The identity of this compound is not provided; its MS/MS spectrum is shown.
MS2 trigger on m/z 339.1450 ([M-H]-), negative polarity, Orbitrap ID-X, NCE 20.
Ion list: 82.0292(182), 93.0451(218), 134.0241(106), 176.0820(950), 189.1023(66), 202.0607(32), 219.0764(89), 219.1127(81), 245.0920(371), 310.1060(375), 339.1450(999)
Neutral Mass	340.1535
Formula	C18H20N4O3
Smiles	CCOc1ccc(NC(=O)N2CCN(c3cccnc3)C(=O)C2)cc1
